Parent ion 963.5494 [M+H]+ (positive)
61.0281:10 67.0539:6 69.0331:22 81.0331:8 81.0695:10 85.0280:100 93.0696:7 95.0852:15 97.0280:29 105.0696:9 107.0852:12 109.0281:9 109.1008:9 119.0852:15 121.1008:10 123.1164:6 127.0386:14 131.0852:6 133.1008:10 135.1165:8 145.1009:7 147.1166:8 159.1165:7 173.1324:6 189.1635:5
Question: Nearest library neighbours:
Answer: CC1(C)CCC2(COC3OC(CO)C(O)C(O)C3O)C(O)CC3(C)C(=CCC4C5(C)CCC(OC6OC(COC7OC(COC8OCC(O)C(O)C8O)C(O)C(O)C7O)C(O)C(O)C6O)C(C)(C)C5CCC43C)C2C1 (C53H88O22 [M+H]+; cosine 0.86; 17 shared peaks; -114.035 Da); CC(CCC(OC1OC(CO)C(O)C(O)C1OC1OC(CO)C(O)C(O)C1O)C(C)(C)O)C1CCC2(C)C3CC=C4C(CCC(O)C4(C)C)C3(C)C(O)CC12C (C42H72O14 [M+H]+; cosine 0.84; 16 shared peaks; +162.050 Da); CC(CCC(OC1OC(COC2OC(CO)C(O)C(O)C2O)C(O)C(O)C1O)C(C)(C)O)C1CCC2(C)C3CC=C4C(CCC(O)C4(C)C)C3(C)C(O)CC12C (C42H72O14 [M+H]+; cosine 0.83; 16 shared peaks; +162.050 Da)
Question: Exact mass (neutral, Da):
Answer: 962.5450
Question: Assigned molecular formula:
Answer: C48H82O19
Question: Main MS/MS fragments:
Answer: 127.0386 C6H7O3+, 121.1008 C9H13+, 119.0852 C9H11+, 107.0852 C8H11+, 97.0280 C5H5O2+, 85.0280 C4H5O2+, 81.0695 C6H9+, 69.0331 C4H5O+
Question: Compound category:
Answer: Lipids and lipid-like molecules / Steroids and steroid derivatives
Question: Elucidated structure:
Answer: OC1C(O)C(CO)OC(OCC2OC(OC(CCC(C)C3CCC4(C)C5CC=C6C(CCC(O)C6(C)C)C5(C)C(O)CC34C)C(C)(C)O)C(OC3OC(CO)C(O)C(O)C3O)C(O)C2O)C1O
Question: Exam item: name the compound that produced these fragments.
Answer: Mogroside III A1
Question: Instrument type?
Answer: Orbitrap ID-X
Question: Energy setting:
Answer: 60% (normalized)
